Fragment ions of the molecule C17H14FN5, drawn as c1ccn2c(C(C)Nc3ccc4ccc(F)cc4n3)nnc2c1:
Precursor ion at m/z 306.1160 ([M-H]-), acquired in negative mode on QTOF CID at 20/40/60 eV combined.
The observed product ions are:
peak_mz	I %	Annotation
306.117	52	C17H13FN5-
187.067	3	C11H8FN2-
118.041	100	C6H4N3-
91.031	10
CCS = 172.2
